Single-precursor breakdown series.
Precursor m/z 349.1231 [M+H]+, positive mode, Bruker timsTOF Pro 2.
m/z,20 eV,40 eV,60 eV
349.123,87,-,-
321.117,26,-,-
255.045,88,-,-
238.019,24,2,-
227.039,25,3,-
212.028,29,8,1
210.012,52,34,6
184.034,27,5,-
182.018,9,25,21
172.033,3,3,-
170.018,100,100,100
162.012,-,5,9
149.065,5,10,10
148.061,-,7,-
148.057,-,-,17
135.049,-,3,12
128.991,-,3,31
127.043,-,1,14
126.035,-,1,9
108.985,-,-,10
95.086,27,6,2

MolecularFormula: C17H18ClFN4O. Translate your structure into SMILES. Cc1c(C(=O)NCC2(C3CC3)CC2)nnn1-c1ccc(Cl)cc1F. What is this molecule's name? N-({[1,1'-bi(cyclopropane)]-1-yl}methyl)-1-(4-chloro-2-fluorophenyl)-5-methyl-1H-1,2,3-triazole-4-carboxamide.
